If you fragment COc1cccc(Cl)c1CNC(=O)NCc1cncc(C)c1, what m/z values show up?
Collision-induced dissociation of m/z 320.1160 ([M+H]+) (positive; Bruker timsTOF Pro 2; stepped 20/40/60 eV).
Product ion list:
- > 30 %: 107.074	149.072	320.117
- 5–30 %: 106.066	123.093	125.016	155.027
- ≤ 5 %: 92.051	94.066	121.077
CCS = 177.0
